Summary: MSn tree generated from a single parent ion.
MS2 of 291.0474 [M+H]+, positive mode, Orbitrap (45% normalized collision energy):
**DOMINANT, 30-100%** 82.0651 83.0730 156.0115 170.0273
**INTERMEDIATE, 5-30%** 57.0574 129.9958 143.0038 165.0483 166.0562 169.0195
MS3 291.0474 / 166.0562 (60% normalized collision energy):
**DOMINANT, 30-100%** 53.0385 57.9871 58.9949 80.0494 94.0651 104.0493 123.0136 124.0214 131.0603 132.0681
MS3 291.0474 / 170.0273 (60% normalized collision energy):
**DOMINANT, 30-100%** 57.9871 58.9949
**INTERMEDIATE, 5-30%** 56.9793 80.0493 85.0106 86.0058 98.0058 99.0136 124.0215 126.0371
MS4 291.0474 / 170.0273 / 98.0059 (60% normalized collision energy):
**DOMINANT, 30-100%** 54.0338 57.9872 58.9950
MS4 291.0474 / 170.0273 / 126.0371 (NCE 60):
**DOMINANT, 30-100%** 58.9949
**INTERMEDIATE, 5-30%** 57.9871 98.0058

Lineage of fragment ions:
C10H15N2O4S2+, minus C2H5O4S gives C8H10N2S+
C10H15N2O4S2+, minus C3H7NO2S gives C7H8NO2S+, minus C3H4O2 gives C4H4NS+
C10H15N2O4S2+, minus C3H7NO2S gives C7H8NO2S+, minus CO2 gives C6H8NS+
Neutral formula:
C10H14N2O4S2
Any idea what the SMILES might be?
c1nc(C2CCN(S(C)(=O)=O)CC2)sc1C(=O)O
